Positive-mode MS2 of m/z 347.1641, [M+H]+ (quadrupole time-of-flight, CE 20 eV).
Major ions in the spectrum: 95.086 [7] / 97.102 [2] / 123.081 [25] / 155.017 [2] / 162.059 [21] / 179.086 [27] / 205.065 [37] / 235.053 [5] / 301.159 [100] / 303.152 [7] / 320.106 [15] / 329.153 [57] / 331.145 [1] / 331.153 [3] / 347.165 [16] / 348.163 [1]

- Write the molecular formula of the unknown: C15H26N2O5S
- Output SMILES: CS(=O)(=O)N1CCC(NC(=O)C2(C(=O)O)CCCCCC2)CC1
- Name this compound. 1-[(1-methanesulfonylpiperidin-4-yl)carbamoyl]cycloheptane-1-carboxylic acid
